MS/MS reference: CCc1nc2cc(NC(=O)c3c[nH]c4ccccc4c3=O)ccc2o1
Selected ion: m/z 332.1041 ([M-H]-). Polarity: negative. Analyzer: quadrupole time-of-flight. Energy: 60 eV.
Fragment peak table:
104.038 126
115.042 44
116.050 32
132.033 227
143.038 24
144.045 999
146.048 93
161.072 122
